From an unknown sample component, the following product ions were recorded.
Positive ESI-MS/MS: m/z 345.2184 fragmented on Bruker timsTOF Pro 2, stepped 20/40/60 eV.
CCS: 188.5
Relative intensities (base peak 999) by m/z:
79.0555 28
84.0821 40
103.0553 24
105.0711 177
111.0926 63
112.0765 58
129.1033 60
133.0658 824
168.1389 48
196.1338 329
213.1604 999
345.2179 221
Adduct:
[M+H]+
Empirical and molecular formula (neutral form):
C20H28N2O3
Groups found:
amide, phenol, benzene ring, piperidine
Write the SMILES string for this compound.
CC(C)(C)C(=O)N1CCCC(C(=O)NC2CCc3c(O)cccc32)C1
